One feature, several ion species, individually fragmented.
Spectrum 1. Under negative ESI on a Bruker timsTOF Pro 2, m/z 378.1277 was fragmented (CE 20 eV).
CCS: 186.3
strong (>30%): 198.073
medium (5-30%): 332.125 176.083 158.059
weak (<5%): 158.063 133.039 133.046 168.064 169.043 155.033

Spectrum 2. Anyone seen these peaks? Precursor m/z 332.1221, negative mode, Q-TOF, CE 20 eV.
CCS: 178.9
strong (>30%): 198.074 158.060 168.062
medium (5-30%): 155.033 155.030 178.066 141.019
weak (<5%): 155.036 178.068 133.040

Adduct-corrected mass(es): 333.1295 from 378.1277 as [M+HCOO]-, 333.1294 from 332.1221 as [M-H]-.
- Determine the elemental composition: C17H17F2N3O2
- Which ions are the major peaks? from the [M-H]- precursor, 198.074 C10H10F2NO-, 168.062 C9H8F2N-, 158.060 C10H8NO-, 155.033 C8H5F2O-, 133.040 C7H5N2O-
- Can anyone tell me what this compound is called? 2-(3,4-difluorophenyl)-N-[(pyridin-3-yl)methyl]morpholine-4-carboxamide
- Molecular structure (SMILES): C1(c2ccc(F)c(F)c2)CN(C(=O)NCc2cccnc2)CCO1
